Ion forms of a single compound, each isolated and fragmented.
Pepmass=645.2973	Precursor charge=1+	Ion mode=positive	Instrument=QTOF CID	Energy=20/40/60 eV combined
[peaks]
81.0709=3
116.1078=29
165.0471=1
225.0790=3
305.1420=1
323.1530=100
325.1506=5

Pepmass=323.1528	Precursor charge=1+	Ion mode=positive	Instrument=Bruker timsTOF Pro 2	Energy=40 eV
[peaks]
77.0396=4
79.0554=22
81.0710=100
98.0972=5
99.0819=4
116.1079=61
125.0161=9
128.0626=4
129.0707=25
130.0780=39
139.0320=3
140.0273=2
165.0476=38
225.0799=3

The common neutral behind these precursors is 322.1450 from 645.2973 as [2M+H]+, 322.1455 from 323.1528 as [M+H]+.
Q: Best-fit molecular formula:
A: C17H23ClN2O2
Q: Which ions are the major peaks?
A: from the [M+H]+ precursor, 165.0476 C10H10Cl+, 130.0780 C10H10+, 129.0707 C10H9+, 116.1079 C6H14NO+, 81.0710 C6H9+
Q: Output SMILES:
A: C1(CO)CCC(NC(=O)NC2CC(c3cccc(Cl)c3)C2)C1
